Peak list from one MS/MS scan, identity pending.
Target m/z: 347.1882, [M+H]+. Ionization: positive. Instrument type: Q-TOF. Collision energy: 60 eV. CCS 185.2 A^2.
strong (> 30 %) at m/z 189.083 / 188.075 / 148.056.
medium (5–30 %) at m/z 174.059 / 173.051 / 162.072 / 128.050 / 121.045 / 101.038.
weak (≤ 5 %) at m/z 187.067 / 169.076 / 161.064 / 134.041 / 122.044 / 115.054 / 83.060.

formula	C18H23FN4O2
smiles	Cn1ccnc1C(NC(=O)NC1CCC(O)CC1)c1ccccc1F
